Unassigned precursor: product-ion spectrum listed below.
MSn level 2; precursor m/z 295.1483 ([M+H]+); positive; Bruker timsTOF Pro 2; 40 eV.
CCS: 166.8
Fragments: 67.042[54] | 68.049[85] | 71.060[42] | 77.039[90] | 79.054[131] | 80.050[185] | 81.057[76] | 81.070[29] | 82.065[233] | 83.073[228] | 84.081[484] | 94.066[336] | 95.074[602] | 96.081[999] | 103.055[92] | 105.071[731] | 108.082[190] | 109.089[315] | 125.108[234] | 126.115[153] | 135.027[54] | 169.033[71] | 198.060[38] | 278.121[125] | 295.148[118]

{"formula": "C15H22N2O2S", "smiles": "CCc1ccccc1S(=O)(=O)N1CCCC2CNCC21"}
